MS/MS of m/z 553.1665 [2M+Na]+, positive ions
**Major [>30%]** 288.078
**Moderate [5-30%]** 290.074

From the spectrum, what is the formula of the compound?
C12H15N3O2S
Fragment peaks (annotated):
288.078 C12H15N3NaO2S+
MS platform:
Bruker timsTOF Pro 2
Collision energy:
20 eV
CCS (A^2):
232.8
